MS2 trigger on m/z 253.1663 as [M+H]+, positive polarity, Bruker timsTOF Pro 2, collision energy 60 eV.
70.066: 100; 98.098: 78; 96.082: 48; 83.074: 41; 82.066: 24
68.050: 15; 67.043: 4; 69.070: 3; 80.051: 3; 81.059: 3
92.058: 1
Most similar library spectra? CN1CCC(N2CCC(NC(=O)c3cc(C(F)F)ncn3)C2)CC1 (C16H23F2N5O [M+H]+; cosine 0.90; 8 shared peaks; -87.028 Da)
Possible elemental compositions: C12H20N4O2 (+1.6 ppm), C9H21FN4O3 (-3.0 ppm), C7H21ClN8 (+5.0 ppm), C10H25N2O3P (-5.0 ppm), C11H24O6 (+6.9 ppm); 6 CHNOPSFCl formulas within 10 ppm
Molecular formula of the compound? C12H20N4O2
Which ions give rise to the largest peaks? 98.098 C6H12N+; 96.082 C6H10N+; 70.066 C4H8N+
Assigned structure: Cc1noc(C)c1NC(=O)NC1CCN(C)CC1
